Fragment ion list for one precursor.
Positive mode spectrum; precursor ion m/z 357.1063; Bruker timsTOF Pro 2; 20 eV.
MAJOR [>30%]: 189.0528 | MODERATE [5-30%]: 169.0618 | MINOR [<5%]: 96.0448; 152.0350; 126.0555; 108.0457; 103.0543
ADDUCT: [M+H]+
FORMULA: C16H15F3N2O4
SMILES: CC(NC(=O)c1noc2c1COCC2)c1ccc(OC(F)(F)F)cc1
